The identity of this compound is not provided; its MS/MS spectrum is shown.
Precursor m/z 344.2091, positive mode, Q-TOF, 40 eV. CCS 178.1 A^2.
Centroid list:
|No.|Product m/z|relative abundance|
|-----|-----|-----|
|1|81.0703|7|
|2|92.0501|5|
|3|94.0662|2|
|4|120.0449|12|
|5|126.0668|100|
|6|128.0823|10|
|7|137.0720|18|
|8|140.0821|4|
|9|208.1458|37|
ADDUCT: [M+H]+
NEUTRAL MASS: 343.2008
PRECURSOR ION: C18H26N5O2+
FRAGMENTS: 208.1458 C11H18N3O+, 140.0821 C6H10N3O+, 137.0720 C7H9N2O+, 128.0823 C5H10N3O+, 126.0668 C5H8N3O+, 120.0449 C7H6NO+, 92.0501 C6H6N+, 81.0703 C6H9+
FORMULA: C18H25N5O2
RDBE: 9
GROUPS: amide, pyridine
SMILES: Cc1cc(C(=O)NC2CCCCC2Cc2nn(C)c(=O)n2C)ccn1
